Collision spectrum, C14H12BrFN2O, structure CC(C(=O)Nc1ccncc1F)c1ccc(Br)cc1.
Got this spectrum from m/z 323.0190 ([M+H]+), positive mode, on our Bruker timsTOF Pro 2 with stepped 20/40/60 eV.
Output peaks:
113.0515 100 C5H6FN2+
323.0192 25 C14H13BrFN2O+
104.0627 13
182.9812 8
96.0258 3 C5H3FN+
103.0544 2 C8H7+
Ion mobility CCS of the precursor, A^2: 168.9
